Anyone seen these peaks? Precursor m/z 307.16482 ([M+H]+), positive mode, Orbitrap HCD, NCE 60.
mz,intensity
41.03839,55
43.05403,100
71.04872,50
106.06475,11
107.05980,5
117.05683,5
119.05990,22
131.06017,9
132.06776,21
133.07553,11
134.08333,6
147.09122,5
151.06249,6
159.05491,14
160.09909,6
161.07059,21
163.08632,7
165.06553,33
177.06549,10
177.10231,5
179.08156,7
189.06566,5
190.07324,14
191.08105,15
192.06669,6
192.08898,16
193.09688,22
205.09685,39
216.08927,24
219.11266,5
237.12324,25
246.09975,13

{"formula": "C16H22N2O4", "smiles": "COC(=O)c1ccc(N2CCOCC2)c(NC(=O)CCC)c1"}
